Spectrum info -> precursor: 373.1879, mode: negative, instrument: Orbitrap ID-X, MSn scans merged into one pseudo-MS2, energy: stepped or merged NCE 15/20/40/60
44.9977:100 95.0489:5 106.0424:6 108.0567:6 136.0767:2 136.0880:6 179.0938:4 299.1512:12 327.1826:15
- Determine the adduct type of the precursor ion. [M+HCOO]-
- Formulas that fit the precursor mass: C18H24N4O2 (-0.7 ppm), C18H32OS2 (+0.7 ppm), C10H28N6O4S (+1.3 ppm), C15H30F2O3S (+4.0 ppm); 16 CHNOPSFCl formulas within 5 ppm
- Proposed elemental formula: C18H24N4O2
- Assign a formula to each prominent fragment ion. 327.1826 C18H23N4O2-; 299.1512 C16H19N4O2-; 136.0880 C7H10N3-
- Substructures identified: amide, benzene ring
- Enter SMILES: CCOc1ccccc1CCNC(=O)C1CCc2nc(C)nn2C1
